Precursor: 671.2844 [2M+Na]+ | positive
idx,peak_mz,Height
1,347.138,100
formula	C19H20N2O3
instrument	Bruker timsTOF Pro 2
collision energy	60 eV
ccs	249.1
